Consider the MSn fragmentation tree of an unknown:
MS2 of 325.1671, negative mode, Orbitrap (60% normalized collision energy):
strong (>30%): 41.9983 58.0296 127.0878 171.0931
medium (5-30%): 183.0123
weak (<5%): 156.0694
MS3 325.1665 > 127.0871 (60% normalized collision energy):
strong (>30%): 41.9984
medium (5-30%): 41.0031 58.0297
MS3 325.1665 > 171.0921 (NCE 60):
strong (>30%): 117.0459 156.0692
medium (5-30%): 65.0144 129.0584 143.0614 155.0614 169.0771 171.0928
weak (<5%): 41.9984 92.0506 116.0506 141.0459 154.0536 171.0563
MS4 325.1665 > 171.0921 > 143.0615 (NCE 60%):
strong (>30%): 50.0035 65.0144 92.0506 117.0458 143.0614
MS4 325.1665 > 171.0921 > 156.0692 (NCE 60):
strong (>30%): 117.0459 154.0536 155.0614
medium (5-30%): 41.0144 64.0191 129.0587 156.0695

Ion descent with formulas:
C18H21N4O2- -(C12H10N2O)-> C6H11N2O-
C18H21N4O2- -(C7H10N2O2)-> C11H11N2- -(C2H4)-> C9H7N2-
C18H21N4O2- -(C7H10N2O2)-> C11H11N2- -(CH3)-> C10H8N2-
adduct: [M-H]-
formula: C18H22N4O2
smiles: CCc1cc(NC(=O)N2CCCC(C(N)=O)C2)c2ccccc2n1
